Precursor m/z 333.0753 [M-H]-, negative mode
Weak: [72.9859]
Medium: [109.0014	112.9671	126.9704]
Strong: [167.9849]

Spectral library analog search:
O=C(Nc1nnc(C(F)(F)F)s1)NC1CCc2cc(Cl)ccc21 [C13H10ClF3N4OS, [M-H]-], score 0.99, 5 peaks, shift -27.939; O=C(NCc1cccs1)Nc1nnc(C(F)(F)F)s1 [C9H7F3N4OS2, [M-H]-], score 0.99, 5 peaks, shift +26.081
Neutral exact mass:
334.0824
Candidate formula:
C11H13F3N6OS
Q: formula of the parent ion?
C11H12F3N6OS-
Q: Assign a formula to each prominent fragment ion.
167.9849 C3HF3N3S-
RDBE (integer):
7
Enter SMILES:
CC(C)Cn1cc(NC(=O)Nc2nnc(C(F)(F)F)s2)cn1
Which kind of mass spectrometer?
Bruker timsTOF Pro 2
Which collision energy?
40 eV
CCS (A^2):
176.0
